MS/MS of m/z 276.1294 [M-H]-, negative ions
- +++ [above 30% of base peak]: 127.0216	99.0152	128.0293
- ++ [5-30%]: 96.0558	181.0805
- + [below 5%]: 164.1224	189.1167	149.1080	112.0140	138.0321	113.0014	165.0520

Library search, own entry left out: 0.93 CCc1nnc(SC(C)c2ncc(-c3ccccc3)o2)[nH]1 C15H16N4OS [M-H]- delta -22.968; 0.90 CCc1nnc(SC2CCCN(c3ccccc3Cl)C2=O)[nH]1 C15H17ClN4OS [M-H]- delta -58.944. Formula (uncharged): C13H19N5S. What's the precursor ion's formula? C13H18N5S-. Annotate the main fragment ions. 181.0805 C9H13N2S-; 149.1080 C9H13N2-; 128.0293 C4H6N3S-; 127.0216 C4H5N3S-; 96.0558 C4H6N3-. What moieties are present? pyrimidine. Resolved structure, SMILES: CCc1nnc(Sc2cc(C)nc(C(C)(C)C)n2)[nH]1. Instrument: Bruker timsTOF Pro 2. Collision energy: 60 eV. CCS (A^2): 175.8.
